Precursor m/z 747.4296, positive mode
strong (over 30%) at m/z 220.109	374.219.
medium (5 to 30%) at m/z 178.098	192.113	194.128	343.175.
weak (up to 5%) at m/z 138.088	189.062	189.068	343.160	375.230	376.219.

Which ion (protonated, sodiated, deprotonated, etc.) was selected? [2M+H]+. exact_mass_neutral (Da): 373.2114. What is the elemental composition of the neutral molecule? C19H27N5O3. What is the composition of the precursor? C38H55N10O6+. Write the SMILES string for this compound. Cc1noc(C)c1CC(C)NC(=O)C1CCC(=O)N(C)C1c1cnn(C)c1. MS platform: Bruker timsTOF Pro 2. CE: stepped 20/40/60 eV. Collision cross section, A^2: 279.9.
